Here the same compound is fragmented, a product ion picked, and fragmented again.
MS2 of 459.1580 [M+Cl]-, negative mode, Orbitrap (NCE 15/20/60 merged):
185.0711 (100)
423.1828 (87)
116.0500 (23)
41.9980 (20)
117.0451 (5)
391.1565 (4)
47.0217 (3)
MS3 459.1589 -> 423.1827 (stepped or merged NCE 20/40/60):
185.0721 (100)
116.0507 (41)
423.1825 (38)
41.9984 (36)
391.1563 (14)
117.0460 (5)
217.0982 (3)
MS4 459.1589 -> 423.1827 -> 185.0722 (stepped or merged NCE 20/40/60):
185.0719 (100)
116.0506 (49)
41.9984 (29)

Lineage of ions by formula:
C26H24ClN4O2- -(ClH)-> C26H23N4O2- -(C15H14N2O)-> C11H9N2O-
formula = C26H24N4O2
smiles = COCCn1c(C(=O)NC(c2ccccc2)c2nc3ccccc3[nH]2)cc2ccccc21
